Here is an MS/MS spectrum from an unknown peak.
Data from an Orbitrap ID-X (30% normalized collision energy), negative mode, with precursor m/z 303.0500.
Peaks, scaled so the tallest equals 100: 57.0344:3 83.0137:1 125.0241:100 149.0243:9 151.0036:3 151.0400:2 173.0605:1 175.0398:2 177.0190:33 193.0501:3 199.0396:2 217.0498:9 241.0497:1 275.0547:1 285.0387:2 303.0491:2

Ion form [M-H]-; neutral M computed as 303.0500 + 1.0073 = 304.0573.
Accurate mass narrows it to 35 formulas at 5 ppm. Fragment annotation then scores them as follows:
C9H13N4O6P 0.0 ppm, 100%
C10H13ClN4O5 -0.6 ppm, 100%
C7H15F2N4O3PS +0.7 ppm, 100%
C13H14F2O4S -2.7 ppm, 99%
C15H12O7 -3.4 ppm, 100%
Equal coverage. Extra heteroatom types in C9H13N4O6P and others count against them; C15H12O7 stands (-3.4 ppm, RDBE 10).
Formulas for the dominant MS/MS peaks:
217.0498 C12H9O4-, loss of C3H2O3
177.0190 C9H5O4-, loss of C6H6O3
151.0036 C7H3O4-, loss of C8H8O3
149.0243 C8H5O3-, loss of C7H6O4
125.0241 C6H5O3-, loss of C9H6O4
Fragment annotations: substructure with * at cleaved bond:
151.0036 *Oc1cc(O)cc(O)c1C(*)=O
125.0241 *Oc1cc(O)cc(O)c1*
Structure: O=C1c2c(O)cc(O)cc2OC(c2c(O)cccc2O)C1O (C15H12O7).
NP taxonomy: Shikimates and Phenylpropanoids; Flavonoids
Organisms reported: Scutellaria baicalensis, Scutellaria rehderiana, Scutellaria amoena
